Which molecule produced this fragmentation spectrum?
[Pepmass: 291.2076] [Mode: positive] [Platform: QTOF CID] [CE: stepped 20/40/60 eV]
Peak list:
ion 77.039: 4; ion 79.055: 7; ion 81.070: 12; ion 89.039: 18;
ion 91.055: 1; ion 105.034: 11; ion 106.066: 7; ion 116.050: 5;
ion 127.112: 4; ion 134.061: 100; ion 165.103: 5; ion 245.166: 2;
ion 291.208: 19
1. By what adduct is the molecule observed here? [M+H]+
2. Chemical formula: C17H26N2O2
3. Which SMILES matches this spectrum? c1cc(CN)ccc1C(=O)N(C)C1CC(OCC)C1(C)C
